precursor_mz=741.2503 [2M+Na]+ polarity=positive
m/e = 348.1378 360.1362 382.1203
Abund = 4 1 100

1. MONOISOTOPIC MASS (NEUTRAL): 359.1304
2. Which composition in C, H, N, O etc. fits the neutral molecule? C18H21N3O3S
3. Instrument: Bruker timsTOF Pro 2
4. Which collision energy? 20 eV
5. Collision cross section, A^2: 265.6
